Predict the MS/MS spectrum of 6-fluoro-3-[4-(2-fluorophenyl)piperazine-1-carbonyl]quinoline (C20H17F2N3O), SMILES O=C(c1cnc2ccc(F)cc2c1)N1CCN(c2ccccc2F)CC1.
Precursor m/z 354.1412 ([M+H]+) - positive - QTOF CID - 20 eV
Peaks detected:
30-100%: [176.051 [C10H7FNO+],179.099,354.142 [C20H18F2N3O+]]
5-30%: [174.036 [C10H5FNO+],231.094 [C13H12FN2O+],243.094 [C14H12FN2O+]]
0-5%: [177.083]
Ion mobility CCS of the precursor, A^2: 189.4
